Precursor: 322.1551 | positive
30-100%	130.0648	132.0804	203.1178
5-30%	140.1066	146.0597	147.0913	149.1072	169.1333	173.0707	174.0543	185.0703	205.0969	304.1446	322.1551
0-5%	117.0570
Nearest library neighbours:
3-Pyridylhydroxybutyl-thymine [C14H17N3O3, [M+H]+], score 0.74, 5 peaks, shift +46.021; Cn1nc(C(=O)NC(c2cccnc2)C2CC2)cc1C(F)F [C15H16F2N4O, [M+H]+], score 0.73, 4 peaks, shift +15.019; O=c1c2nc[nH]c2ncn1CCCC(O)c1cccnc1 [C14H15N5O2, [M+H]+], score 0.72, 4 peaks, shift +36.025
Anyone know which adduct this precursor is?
[M+H]+
Neutral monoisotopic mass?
321.1477
Formulas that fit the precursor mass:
C19H19N3O2 (+0.3 ppm), C12H24F4NO2P (-0.8 ppm), C8H22ClF2N7O2 (-4.2 ppm), C17H24NO3P (-4.8 ppm); 17 CHNOPSFCl formulas within 5 ppm
What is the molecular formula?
C19H19N3O2
Which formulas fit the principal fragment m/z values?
203.1178 C12H15N2O+; 132.0804 C9H10N+; 130.0648 C9H8N+
Structural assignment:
O=C(C1CC(c2ccccc2)=NO1)N1CCCC1c1cccnc1
Instrument:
Orbitrap ID-X
Collision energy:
NCE 30%
